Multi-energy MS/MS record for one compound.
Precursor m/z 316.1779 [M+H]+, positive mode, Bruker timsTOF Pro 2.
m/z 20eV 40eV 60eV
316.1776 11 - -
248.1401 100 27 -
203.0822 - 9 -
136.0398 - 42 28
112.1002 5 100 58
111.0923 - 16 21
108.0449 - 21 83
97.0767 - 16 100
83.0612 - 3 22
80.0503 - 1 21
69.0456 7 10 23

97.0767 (C5H9N2+) becomes the base peak at high energy, while 248.1401 (C13H18N3O2+) holds that role at low energy.
Fragments	248.1401 C13H18N3O2+, 136.0398 C7H6NO2+, 112.1002 C6H12N2+, 111.0923 C6H11N2+, 108.0449 C6H6NO+, 97.0767 C5H9N2+, 83.0612 C4H7N2+, 80.0503 C5H6N+
Formula	C16H21N5O2
Smiles	C(=O)(c1cc(C)nc(O)c1)N1CCN(CC)C(c2ncc[nH]2)C1
Name	4-[4-ethyl-3-(1H-imidazol-2-yl)piperazine-1-carbonyl]-6-methylpyridin-2-ol
